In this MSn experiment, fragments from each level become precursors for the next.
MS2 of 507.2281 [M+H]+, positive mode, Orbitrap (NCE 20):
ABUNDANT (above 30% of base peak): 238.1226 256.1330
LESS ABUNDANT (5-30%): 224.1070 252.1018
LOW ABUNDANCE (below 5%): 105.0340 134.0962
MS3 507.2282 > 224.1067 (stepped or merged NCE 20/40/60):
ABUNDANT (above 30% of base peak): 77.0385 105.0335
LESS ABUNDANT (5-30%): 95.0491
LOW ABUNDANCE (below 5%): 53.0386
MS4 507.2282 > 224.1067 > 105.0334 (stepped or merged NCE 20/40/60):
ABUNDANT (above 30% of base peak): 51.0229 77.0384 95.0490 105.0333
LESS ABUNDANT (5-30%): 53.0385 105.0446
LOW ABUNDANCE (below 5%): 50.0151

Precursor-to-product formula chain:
C32H31N2O4+ -(C17H17NO3)-> C15H14NO+ -(C8H9N)-> C7H5O+
- Which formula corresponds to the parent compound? C32H30N2O4
- Candidate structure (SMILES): O=C(NC(COC(=O)C(Cc1ccccc1)NC(=O)c1ccccc1)Cc1ccccc1)c1ccccc1
- Common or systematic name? Asperphenamate
